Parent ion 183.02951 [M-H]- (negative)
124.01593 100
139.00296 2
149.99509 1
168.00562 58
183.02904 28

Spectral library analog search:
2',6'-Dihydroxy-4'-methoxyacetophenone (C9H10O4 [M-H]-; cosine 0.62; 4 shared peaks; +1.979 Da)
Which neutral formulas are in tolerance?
C6H10F2O2S (-0.9 ppm), C8H8O5 (-2.1 ppm)
MolecularFormula:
C8H8O5
Fragmentation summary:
168.00562 C7H4O5-, 124.01593 C6H4O3-
Identify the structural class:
Benzenoids > Benzene and substituted derivatives
Substructures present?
carboxylic acid, phenol, methoxy, benzene ring
Identify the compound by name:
2,3-Dihydroxy-4-methoxybenzoic acid
Q: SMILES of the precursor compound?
COc1ccc(C(=O)O)c(O)c1O
Instrument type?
Orbitrap ID-X
CE:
NCE 30%
